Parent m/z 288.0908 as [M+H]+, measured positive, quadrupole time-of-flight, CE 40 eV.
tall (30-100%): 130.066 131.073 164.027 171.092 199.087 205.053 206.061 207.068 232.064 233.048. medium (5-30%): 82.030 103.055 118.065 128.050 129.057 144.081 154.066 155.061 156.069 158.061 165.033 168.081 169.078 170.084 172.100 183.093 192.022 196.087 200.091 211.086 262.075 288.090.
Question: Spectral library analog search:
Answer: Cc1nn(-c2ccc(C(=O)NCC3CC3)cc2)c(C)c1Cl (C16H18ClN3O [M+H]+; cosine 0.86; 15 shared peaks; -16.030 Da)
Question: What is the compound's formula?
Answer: C15H14ClN3O
Question: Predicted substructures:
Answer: amide; benzene ring; pyrazole; aryl chloride; alkyne
Question: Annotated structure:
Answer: C#CCNC(=O)c1ccc(-n2nc(C)c(Cl)c2C)cc1
